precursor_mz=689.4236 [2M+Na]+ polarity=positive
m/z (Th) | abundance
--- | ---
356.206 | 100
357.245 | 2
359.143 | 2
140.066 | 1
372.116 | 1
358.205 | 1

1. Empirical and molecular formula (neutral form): C17H27N5O2
2. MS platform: Bruker timsTOF Pro 2
3. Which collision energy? 40 eV
4. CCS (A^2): 251.8
